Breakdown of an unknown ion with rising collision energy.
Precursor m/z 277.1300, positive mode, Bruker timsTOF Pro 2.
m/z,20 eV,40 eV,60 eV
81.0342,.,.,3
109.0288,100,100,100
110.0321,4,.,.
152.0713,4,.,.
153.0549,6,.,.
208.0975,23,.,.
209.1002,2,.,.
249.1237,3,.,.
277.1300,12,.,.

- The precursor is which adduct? [M+H]+
- Which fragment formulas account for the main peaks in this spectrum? 208.0975 C11H14NO3+, 109.0288 C6H5O2+
- Elemental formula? C13H16N4O3
- Identify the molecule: 4-(4-methylfuran-3-carbonyl)-2-[(1H-1,2,3-triazol-1-yl)methyl]morpholine
- In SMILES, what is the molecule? Cc1cocc1C(=O)N1CCOC(Cn2ccnn2)C1
